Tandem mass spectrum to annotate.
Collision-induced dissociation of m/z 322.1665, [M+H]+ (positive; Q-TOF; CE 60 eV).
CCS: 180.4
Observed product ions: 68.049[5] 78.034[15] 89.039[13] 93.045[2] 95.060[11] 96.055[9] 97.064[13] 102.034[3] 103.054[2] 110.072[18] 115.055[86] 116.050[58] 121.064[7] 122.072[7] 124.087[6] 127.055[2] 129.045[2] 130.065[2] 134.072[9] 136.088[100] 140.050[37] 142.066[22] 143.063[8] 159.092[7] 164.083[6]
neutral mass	321.1590
fragments	142.066 C10H8N+, 140.050 C10H6N+, 136.088 C7H10N3+, 116.050 C8H6N+, 115.055 C9H7+, 110.072 C5H8N3+, 95.060 C5H7N2+, 78.034 C5H4N+
formula	C18H19N5O
rdbe	12
smiles	c1(C#N)ccc(C2(NC(=O)C3CCc4nnc(C)n4C3)CC2)cc1
